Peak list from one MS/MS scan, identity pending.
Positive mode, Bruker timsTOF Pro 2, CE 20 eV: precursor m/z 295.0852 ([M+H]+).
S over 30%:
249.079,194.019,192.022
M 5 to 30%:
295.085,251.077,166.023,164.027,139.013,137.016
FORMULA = C14H15ClN2O3
SMILES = CC(C(=O)O)N(C)Cc1coc(-c2cccc(Cl)c2)n1
